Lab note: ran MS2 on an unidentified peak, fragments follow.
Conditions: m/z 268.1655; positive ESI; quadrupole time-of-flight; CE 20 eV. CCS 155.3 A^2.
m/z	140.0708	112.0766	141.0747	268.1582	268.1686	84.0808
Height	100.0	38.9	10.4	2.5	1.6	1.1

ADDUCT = [M+H]+
FORMULA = C13H21N3O3
SMILES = CC1CC(=O)NCCN1C(=O)CN1CCCCC1=O
